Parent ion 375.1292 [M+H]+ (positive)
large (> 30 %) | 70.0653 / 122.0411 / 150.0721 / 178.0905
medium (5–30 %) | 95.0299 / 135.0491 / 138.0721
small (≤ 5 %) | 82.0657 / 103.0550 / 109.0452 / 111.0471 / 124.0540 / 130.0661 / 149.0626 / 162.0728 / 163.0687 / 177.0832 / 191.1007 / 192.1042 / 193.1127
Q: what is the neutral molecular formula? C18H19FN4O2S. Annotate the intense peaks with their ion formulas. 193.1127 C11H14FN2+, 177.0832 C10H10FN2+, 150.0721 C9H9FN+, 138.0721 C8H9FN+, 122.0411 C7H5FN+, 109.0452 C7H6F+, 95.0299 C6H4F+, 70.0653 C4H8N+. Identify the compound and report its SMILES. O=S1(=O)NC(CN2CCN(c3ccc(F)cc3)CC2)=Nc2ccccc21. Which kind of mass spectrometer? Bruker timsTOF Pro 2. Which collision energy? 60 eV. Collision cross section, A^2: 181.5.
